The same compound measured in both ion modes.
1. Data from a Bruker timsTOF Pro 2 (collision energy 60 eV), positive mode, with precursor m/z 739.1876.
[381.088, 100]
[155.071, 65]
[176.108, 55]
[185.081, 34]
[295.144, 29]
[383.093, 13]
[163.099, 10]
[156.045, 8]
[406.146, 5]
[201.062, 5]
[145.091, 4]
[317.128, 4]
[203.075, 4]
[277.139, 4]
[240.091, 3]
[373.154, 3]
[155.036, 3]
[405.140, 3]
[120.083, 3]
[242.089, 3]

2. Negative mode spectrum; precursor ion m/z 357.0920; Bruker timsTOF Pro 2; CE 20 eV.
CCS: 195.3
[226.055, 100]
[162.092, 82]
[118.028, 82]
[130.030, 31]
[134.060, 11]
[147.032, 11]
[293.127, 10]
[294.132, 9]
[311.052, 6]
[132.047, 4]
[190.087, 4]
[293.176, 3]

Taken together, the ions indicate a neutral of 358.0992 from 739.1876 as [2M+Na]+; 358.0993 from 357.0920 as [M-H]-.
Formula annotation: C18H18N2O4S
Assigned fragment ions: from the [2M+Na]+ precursor, 381.088 C18H18N2NaO4S+
Molecular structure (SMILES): O=S(=O)(Cc1noc2ccccc12)N1CC(CO)Cc2ccccc21
Proposed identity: {1-[(1,2-benzoxazol-3-yl)methanesulfonyl]-1,2,3,4-tetrahydroquinolin-3-yl}methanol
